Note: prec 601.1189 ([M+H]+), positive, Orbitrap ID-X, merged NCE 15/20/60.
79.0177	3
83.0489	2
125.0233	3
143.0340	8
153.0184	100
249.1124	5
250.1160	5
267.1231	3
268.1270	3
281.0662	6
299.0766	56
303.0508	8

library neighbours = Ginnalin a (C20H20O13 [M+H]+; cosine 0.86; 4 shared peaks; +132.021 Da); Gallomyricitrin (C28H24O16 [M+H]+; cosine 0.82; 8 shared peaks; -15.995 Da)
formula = C28H24O15
fragments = 303.0508 C15H11O7+, 299.0766 C13H15O8+, 281.0662 C13H13O7+, 153.0184 C7H5O4+, 143.0340 C6H7O4+
diagnostic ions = 153.0184 = flavonoid A-ring RDA ion (1,3A+)
name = 3''-Galloylquercitrin
smiles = c1(O)ccc(-c2oc3cc(O)cc(O)c3c(=O)c2OC2OC(C)C(O)C(OC(=O)c3cc(O)c(O)c(O)c3)C2O)cc1O
